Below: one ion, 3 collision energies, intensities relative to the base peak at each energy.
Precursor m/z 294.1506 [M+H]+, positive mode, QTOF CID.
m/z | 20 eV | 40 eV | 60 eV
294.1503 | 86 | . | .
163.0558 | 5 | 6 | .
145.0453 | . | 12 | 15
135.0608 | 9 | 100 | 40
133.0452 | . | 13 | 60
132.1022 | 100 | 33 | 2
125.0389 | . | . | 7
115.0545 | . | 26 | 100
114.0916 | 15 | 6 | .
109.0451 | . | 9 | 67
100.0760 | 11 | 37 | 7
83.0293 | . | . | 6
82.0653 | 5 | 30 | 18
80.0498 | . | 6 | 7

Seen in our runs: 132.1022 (C6H14NO2+) tops the low-energy scan, 115.0545 (C9H7+) tops the high-energy scan.
{"fragments": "145.0453 C10H6F+, 135.0608 C9H8F+, 133.0452 C9H6F+, 132.1022 C6H14NO2+, 115.0545 C9H7+, 114.0916 C6H12NO+, 109.0451 C7H6F+, 100.0760 C5H10NO+", "formula": "C16H20FNO3", "smiles": "COC1CC(CO)N(C(=O)CC=Cc2ccccc2F)C1"}
